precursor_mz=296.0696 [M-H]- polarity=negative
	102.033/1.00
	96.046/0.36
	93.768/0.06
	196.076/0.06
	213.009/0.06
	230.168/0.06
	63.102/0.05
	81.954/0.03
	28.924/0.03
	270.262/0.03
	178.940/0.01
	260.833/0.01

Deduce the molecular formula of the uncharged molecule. C14H16ClNO4. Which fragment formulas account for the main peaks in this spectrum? 196.076 C13H10NO-; 102.033 C7H4N-; 96.046 C5H6NO-. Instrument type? Bruker timsTOF Pro 2. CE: 40 eV. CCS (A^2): 185.8.
